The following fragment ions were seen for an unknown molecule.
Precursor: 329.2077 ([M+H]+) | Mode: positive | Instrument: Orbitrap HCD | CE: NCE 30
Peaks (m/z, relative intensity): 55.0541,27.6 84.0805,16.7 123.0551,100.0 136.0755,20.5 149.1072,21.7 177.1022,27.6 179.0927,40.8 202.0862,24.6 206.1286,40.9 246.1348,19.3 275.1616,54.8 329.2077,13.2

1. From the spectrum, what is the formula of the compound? C17H24N6O
2. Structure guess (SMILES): CCn1nccc1C(=O)N1CCCCC1c1nncn1CC1CC1
3. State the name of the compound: 2-[4-(CYCLOPROPYLMETHYL)-4H-1,2,4-TRIAZOL-3-YL]-1-(1-ETHYL-1H-PYRAZOLE-5-CARBONYL)PIPERIDINE
